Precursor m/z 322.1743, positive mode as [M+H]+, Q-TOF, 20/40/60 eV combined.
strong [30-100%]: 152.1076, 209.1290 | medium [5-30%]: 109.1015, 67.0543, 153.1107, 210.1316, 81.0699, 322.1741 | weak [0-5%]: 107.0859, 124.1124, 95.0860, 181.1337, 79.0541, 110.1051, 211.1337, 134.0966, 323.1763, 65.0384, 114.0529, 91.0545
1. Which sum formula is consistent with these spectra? C14H22F3N3O2
2. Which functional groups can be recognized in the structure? amide, urea, pyrrolidine, trifluoromethyl
3. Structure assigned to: N-methyl-2-[(octahydro-1H-indole-1-carbonyl)amino]-N-(2,2,2-trifluoroethyl)acetamide
4. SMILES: CN(CC(F)(F)F)C(=O)CNC(=O)N1CCC2CCCCC21
